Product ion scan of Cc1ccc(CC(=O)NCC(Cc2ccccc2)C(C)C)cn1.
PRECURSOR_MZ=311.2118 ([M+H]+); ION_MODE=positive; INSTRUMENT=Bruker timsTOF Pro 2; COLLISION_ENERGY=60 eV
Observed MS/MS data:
77.039 : 5%; 79.055 : 6%; 91.055 : 6%; 92.050 : 10%; 106.066 : 44%; 107.073 : 100%; 121.077 : 3%; 134.061 : 53%; 151.087 : 4%; 205.134 : 20%
Ion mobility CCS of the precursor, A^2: 180.6
